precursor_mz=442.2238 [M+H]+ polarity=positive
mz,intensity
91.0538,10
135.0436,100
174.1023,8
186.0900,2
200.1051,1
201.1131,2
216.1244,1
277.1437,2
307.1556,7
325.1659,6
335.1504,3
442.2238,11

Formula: C26H27N5O2
Precursor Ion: C26H28N5O2+
Smiles: COc1ccccc1C(=O)N1CCCC2(C1)Nc1cccnc1N=C2NCc1ccccc1
Instrument: Orbitrap ID-X
Collision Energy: 45% (normalized)
